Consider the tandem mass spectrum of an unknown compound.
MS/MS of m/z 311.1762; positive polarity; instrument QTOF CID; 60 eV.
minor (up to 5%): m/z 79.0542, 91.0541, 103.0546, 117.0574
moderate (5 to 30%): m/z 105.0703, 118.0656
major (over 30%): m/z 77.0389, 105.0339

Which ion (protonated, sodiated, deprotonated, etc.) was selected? [M+H]+
What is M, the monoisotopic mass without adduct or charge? 310.1681
Which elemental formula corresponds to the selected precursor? C19H23N2O2+
Base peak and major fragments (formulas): 118.0656 C8H8N+; 105.0703 C8H9+; 105.0339 C7H5O+; 77.0389 C6H5+
Propose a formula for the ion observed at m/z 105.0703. C8H9+
For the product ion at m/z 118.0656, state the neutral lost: C11H15NO2
Fingerprint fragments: 105.0339 = benzoyl; 77.0389 = phenyl
Chemical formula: C19H22N2O2
What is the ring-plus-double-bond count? 10
Present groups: amide; tertiary amine; benzene ring; morpholine
Structure, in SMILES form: O=C(NCc1ccccc1CN1CCOCC1)c1ccccc1
